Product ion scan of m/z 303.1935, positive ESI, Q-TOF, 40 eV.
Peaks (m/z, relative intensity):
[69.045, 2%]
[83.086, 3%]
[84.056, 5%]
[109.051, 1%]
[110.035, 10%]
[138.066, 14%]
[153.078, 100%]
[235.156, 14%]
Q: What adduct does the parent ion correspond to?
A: [M+H]+
Q: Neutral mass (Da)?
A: 302.1855
Q: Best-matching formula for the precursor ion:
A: C15H23N6O+
Q: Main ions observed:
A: 235.156 C12H19N4O+, 153.078 C6H9N4O+, 138.066 C6H8N3O+
Q: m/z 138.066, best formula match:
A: C6H8N3O+
Q: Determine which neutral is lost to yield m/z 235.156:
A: C3H4N2
Q: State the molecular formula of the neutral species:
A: C15H22N6O
Q: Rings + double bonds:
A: 8
Q: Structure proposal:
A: O=C(NCCn1ccnc1)Nc1ccnn1C1CCCCC1
